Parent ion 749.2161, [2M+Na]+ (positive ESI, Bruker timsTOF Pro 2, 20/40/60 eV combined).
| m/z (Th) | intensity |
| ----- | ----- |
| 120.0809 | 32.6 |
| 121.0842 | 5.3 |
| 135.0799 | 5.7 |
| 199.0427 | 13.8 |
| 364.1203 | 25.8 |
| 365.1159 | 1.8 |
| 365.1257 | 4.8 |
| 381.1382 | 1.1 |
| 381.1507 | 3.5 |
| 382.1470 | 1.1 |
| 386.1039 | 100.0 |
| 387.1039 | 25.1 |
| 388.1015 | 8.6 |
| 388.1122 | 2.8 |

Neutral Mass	363.1140
Formula	C18H21NO5S
Precursor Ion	C36H42N2NaO10S2+
Fragments	386.1039 C18H21NNaO5S+, 199.0427 C9H11O3S+, 135.0799 C9H11O+, 120.0809 C8H10N+
Diagnostic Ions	120.0809 = phenylalanine immonium
Groups	carboxylic acid; methoxy; sulfonamide; benzene ring
Smiles	COc1cc(C)c(S(=O)(=O)NC(Cc2ccccc2)C(=O)O)cc1C
